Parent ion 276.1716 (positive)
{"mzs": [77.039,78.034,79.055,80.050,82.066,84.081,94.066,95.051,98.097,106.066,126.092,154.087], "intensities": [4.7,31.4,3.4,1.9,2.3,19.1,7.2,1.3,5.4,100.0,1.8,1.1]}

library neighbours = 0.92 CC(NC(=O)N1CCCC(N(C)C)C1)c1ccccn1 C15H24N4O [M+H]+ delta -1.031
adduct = [M+H]+
candidate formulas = C15H21N3O2 (+3.4 ppm), C10H21F4N3O (+8.2 ppm), C12H25N3O2S (-8.8 ppm); 10 CHNOPSFCl formulas within 10 ppm
formula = C15H21N3O2
smiles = CN1CCCCC(C(=O)NCCc2ccccn2)C1=O
instrument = Bruker timsTOF Pro 2
collision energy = 60 eV
ccs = 162.2
